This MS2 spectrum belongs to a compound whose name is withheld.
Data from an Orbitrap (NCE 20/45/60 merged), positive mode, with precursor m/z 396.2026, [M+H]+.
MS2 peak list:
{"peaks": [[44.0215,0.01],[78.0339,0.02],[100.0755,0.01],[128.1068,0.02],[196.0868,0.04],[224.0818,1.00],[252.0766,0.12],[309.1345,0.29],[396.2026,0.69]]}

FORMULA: C21H25N5O3
SMILES: O=C(Cn1c(=O)n(-c2ccccc2)c2ncccc21)NCCCN1CCOCC1
NAME: N-[3-(MORPHOLIN-4-YL)PROPYL]-2-{2-OXO-3-PHENYL-1H,2H,3H-IMIDAZO[4,5-B]PYRIDIN-1-YL}ACETAMIDE
